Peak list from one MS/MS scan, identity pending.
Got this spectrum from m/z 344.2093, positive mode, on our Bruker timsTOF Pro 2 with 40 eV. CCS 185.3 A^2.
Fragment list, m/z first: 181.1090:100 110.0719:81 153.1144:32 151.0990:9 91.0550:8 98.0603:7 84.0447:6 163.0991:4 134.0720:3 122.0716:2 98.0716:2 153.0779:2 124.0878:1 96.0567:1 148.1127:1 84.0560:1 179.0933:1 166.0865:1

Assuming [M+H]+, subtracting the adduct gives 344.2093 - 1.0073 = 343.2020 Da for the neutral.
Tolerance 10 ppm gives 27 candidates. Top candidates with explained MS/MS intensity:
C15H26FN5O3 +0.2 ppm, 100%
C18H25N5O2 +3.5 ppm, 100%
C13H26ClN9 +6.0 ppm, 100%
C17H29NO6 +7.4 ppm, 100%
C18H25N5O2 or C13H26ClN9? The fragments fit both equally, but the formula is C18H25N5O2 (+3.5 ppm, RDBE 9).
Interpretation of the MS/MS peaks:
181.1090 C8H13N4O+, loss of C10H13NO
153.1144 C7H13N4+, loss of C11H13NO2
151.0990 C7H11N4+, loss of C11H15NO2
110.0719 C5H8N3+, loss of C13H18N2O2
98.0603 C5H8NO+, loss of C13H18N4O
91.0550 C7H7+, loss of C11H19N5O2; benzyl/tropylium
84.0447 C4H6NO+, loss of C14H20N4O
Fragmentation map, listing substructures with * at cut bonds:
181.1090 *CN1CCOC(c2nc(C)n[nH]2)C1
110.0719 *CC(*)c1nc(C)n[nH]1
91.0550 *Cc1ccccc1
Verdict: N-benzyl-N-ethyl-2-[2-(3-methyl-1H-1,2,4-triazol-5-yl)morpholin-4-yl]acetamide, formula C18H25N5O2, SMILES CCN(Cc1ccccc1)C(=O)CN1CCOC(c2nc(C)n[nH]2)C1.
